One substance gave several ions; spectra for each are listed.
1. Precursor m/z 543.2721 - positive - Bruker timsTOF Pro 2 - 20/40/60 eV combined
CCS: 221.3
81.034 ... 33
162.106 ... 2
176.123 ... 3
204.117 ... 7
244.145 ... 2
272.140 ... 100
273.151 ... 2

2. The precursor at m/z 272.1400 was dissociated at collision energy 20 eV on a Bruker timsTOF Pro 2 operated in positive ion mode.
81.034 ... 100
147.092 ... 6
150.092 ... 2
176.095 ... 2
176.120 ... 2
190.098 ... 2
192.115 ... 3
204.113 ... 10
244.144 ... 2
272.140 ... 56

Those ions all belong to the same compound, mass 271.1324 from 543.2721 as [2M+H]+; 271.1327 from 272.1400 as [M+H]+.
FORMULA	C15H17N3O2
FRAGMENTS	from the [2M+H]+ precursor, 272.140 C15H18N3O2+, 81.034 C5H5O+
SMILES	C1(NCc2ccco2)CCCN(c2cccnc2)C1=O
